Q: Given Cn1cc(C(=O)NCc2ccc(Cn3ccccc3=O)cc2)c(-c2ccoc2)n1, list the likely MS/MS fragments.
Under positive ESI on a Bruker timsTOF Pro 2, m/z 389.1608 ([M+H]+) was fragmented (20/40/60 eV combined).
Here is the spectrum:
119.061:4 147.056:26 175.051:100 190.062:2 277.098:6 294.124:55
Collision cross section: 179.5
